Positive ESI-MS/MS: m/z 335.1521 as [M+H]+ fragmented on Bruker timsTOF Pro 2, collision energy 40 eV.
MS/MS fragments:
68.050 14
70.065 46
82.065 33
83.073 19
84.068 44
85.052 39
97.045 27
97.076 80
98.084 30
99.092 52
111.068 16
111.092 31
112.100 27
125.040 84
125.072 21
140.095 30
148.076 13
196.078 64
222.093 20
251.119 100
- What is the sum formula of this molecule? C16H19FN4O3
- Compound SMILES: Cc1nc(CN2CCN(C(=O)COc3ccccc3F)CC2)no1
